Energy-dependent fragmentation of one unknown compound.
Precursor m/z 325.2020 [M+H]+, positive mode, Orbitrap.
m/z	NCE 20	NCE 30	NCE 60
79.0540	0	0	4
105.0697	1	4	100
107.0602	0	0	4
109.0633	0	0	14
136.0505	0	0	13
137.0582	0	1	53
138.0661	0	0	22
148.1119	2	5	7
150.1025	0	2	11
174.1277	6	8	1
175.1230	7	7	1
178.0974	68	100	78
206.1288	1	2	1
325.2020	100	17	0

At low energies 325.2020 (C19H25N4O+) dominates the spectrum; 105.0697 (C8H9+) does so at high energies.
1. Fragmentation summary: 178.0974 C9H12N3O+, 150.1025 C8H12N3+, 138.0661 C6H8N3O+, 137.0582 C6H7N3O+, 136.0505 C6H6N3O+, 109.0633 C5H7N3+, 105.0697 C8H9+
2. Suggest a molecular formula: C19H24N4O
3. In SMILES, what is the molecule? O=c1c(N2CCN(CCc3ccccc3)CC2)nccn1C1CC1
